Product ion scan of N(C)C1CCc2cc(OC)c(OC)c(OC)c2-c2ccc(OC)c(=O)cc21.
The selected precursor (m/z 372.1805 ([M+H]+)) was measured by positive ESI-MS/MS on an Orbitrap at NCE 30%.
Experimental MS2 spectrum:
(72.0440 16)
(282.1251 100) C18H18O3+
(285.1122 43) C17H17O4+
(298.1202 19) C18H18O4+
(310.1191 56) C19H18O4+
(312.1595 21) C19H22NO3+
(313.1063 23) C18H17O5+
(313.1433 39) C19H21O4+
(326.1152 19) C19H18O5+
(340.1541 30) C20H22NO4+
(341.1381 96) C20H21O5+
(372.1804 61) C21H26NO5+
